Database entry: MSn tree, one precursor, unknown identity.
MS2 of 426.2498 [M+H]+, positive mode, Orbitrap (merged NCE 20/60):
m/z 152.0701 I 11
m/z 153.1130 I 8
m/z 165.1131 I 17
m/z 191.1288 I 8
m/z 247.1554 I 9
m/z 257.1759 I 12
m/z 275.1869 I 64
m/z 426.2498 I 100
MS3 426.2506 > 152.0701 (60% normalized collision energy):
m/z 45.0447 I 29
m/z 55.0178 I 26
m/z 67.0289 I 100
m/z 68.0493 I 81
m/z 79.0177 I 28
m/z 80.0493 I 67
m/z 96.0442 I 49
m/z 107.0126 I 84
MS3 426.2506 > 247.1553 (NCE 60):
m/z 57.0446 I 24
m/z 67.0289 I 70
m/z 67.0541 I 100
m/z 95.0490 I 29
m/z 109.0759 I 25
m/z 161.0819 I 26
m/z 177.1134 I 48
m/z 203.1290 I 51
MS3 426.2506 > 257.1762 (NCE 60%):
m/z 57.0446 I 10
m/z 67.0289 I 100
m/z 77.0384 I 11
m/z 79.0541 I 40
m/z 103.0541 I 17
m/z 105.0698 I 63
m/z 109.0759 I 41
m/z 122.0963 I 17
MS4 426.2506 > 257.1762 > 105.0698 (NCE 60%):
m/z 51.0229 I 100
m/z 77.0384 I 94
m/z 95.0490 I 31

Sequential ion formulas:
C23H32N5O3+ -(C15H22N4O)-> C8H10NO2+
C23H32N5O3+ -(C10H13NO2)-> C13H19N4O+
C23H32N5O3+ -(C8H11NO3)-> C15H21N4+ -(C7H12N4)-> C8H9+
- Anyone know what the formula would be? C23H31N5O3
- Identify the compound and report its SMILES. C1CN(c2cc(NCCC)ncn2)CCC1CCC(=O)Nc1ccc2c(c1)OCCO2
